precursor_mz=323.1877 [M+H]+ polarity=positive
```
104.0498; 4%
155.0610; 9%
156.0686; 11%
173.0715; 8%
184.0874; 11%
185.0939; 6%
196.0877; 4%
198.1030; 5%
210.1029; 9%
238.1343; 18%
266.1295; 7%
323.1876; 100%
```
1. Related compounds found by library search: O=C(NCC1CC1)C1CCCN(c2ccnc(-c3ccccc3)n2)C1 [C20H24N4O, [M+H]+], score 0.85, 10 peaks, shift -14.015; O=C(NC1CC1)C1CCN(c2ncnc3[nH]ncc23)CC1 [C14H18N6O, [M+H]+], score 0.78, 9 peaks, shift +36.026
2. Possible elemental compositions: C19H22N4O (+3.3 ppm), C11H23F5N4O (+3.8 ppm), C14H22F4N4 (+7.3 ppm); 23 CHNOPSFCl formulas within 10 ppm
3. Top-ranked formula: C19H22N4O
4. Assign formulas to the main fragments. 238.1343 C15H16N3+, 184.0874 C11H10N3+, 156.0686 C10H8N2+
5. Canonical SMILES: O=C(NC1CC1)C1CCCN(c2ccnc(-c3ccccc3)n2)C1
6. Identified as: N-cyclopropyl-1-(2-phenylpyrimidin-4-yl)piperidine-3-carboxamide
7. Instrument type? Bruker timsTOF Pro 2
8. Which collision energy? stepped 20/40/60 eV
9. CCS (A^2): 182.1
